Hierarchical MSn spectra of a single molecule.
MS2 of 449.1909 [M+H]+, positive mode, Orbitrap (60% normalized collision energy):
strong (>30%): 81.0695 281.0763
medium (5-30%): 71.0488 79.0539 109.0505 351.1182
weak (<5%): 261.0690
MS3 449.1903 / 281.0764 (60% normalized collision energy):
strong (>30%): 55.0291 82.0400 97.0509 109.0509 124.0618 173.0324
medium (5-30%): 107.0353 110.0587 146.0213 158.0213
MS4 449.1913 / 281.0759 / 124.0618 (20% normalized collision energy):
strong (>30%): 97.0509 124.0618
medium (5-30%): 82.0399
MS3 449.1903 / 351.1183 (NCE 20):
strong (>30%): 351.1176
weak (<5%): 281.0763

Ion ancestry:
C21H24F3N6O2+, minus C6H10O gives C15H14F3N6O+
Which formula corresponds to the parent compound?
C21H23F3N6O2
Chemical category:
Purines and purine derivatives
Predicted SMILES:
OC1CCC(Nc2ncc3nc(Nc4c(F)cc(F)cc4F)n(C4CCOC4)c3n2)CC1
Title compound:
Tanzisertib
